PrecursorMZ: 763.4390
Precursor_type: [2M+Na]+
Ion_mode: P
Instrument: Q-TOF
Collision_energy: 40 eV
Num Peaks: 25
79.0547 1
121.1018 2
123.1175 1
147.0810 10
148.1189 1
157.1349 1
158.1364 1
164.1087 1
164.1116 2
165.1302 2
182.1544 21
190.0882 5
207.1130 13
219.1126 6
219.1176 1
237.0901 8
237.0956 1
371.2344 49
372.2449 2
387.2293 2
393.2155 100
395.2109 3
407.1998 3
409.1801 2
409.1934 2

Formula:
C22H30N2O3
Identify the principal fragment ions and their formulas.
393.2155 C22H30N2NaO3+; 219.1126 C12H15N2O2+; 207.1130 C11H15N2O2+; 182.1544 C11H20NO+; 147.0810 C10H11O+
Connectivity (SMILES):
O=C(NCCc1ccc2c(c1)CCO2)N1CC2(CCC2)C1C1CCOCC1
